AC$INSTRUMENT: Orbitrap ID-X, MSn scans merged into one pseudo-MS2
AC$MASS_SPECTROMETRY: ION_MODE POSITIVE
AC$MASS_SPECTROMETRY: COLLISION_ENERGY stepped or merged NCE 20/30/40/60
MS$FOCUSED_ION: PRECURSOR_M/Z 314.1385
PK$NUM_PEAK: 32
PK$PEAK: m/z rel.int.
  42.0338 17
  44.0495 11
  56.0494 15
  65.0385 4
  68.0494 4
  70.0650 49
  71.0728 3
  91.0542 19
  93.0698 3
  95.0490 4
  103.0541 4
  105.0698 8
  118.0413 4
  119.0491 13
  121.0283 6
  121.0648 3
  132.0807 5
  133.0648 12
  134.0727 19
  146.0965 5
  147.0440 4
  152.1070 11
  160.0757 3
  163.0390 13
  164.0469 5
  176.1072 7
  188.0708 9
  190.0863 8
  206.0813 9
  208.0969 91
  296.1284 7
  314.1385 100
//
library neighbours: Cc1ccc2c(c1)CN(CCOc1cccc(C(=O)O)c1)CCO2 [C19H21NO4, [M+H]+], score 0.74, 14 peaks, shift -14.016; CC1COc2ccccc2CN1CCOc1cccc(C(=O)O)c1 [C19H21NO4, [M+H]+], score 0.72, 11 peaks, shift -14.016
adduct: [M+H]+
neutral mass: 313.1314
formula: C18H19NO4
fragments: 208.0969 C11H14NO3+; 134.0727 C9H10O+; 91.0542 C7H7+; 70.0650 C4H8N+; 42.0338 C2H4N+
smiles: O=C(O)c1cccc(OCCN2CCOc3ccccc3C2)c1
